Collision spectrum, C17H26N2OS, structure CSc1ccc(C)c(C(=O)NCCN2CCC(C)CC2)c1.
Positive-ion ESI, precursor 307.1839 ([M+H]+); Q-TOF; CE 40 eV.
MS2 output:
mz,intensity,formula
208.080,100,C11H14NOS+
165.037,82,C9H9OS+
137.043,40,C8H9S+
193.056,8,C10H11NOS+
126.128,6,C8H16N+
210.077,6,
167.035,5,
100.112,4,C6H14N+
164.053,2,C9H10NS+
122.019,2,C7H6S+
CCS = 179.6
